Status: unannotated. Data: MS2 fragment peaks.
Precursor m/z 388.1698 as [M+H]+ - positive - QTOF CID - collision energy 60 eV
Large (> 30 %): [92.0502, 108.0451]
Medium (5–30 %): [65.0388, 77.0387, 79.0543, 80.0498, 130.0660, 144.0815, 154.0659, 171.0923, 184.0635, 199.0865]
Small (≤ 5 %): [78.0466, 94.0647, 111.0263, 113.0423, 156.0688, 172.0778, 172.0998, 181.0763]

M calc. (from [M+H]+): 388.1698 - 1.0073 = 387.1625 Da
Entry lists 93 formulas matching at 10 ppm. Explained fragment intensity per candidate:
C20H23ClFN5 -0.2 ppm, 99%
C11H27FN7O3PS +1.9 ppm, 100%
C20H25N3O3S +2.2 ppm, 100%
C10H23F2N9O3S +3.3 ppm, 100%
C18H22FN7S -4.2 ppm, 100%
Fragment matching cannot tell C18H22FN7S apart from C20H25N3O3S; the correct formula is C20H25N3O3S (+2.2 ppm, RDBE 10).
Explaining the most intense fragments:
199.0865 C12H11N2O+, loss of C8H15NO2S
184.0635 C11H8N2O+, loss of C9H18NO2S
171.0923 C11H11N2+, loss of C9H15NO3S
130.0660 C9H8N+, loss of C11H18N2O3S
108.0451 C6H6NO+, loss of C14H20N2O2S
92.0502 C6H6N+, loss of C14H20N2O3S
80.0498 C5H6N+, loss of C15H20N2O3S
77.0387 C6H5+, loss of C14H21N3O3S; phenyl
65.0388 C5H5+, loss of C15H21N3O3S
Name: 4-(4-methyl-1H-pyrrole-3-carbonyl)-9-(phenylimino)-1-oxa-9lambda6-thia-4-azaspiro[5.5]undecan-9-one; Formula: C20H25N3O3S; SMILES: Cc1c[nH]cc1C(=O)N1CCOC2(CCS(=O)(=Nc3ccccc3)CC2)C1
